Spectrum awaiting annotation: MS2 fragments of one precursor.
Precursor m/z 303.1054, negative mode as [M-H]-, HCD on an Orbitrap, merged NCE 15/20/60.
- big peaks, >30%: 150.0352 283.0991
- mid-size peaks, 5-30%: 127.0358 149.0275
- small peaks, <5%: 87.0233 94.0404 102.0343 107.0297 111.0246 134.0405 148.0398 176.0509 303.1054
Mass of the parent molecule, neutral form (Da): 304.1136. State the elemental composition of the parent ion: C15H13F2N4O-. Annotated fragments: 283.0991 C15H12FN4O-, 107.0297 C7H4F-. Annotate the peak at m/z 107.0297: C7H4F-. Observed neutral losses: FH (hydrogen fluoride) to 283.0991. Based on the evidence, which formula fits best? C15H14F2N4O. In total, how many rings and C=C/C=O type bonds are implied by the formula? 10. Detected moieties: amide, aniline nitrogen, benzene ring, aryl fluoride. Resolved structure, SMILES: O=C(Cc1ccc(F)cc1F)NC1CN(c2cnccn2)C1. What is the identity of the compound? 2-(2,4-difluorophenyl)-N-[1-(pyrazin-2-yl)azetidin-3-yl]acetamide.
